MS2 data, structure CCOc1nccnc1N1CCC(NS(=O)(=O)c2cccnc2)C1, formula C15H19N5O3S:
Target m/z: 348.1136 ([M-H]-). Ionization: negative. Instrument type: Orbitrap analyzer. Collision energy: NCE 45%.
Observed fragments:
- +++, over 30%: 157.0068
- ++, 5 to 30%: 141.9960, 197.0381 [C8H9N2O2S-], 348.1127 [C15H18N5O3S-]
- +, up to 5%: 93.0451 [C5H5N2-], 123.0431 [C5H5N3O-]
